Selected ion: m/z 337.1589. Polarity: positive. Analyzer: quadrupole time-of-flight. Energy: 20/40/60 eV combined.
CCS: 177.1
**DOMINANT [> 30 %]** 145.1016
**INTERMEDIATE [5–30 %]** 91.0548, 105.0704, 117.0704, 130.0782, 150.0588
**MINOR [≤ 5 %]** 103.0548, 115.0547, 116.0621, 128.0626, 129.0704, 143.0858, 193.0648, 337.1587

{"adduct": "[M+H]+", "neutral_mass": "336.1508", "formula": "C17H24N2O3S", "fragments": "150.0588 C5H12NO2S+, 145.1016 C11H13+, 130.0782 C10H10+, 117.0704 C9H9+, 91.0548 C7H7+", "diagnostic_ions": "91.0548 = benzyl/tropylium", "rdbe": "7", "smiles": "CC1CS(=O)(=O)CCN1C(=O)NC1CCCCc2ccccc21"}
